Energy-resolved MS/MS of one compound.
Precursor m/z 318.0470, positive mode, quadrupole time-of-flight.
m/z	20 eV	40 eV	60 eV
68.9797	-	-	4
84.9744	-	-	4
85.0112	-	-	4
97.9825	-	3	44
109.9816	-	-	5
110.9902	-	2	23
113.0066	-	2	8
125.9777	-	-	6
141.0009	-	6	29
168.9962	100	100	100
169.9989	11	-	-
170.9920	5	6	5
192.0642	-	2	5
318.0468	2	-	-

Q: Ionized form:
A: [M+H]+
Q: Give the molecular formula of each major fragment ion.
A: 168.9962 C7H5O3S+; 141.0009 C6H5O2S+; 110.9902 C5H3OS+; 97.9825 C4H2OS+
Q: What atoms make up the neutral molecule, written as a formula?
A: C12H15NO5S2
Q: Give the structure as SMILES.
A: COC(=O)c1ccc(C(=O)N(C)C2CCS(=O)(=O)C2)s1
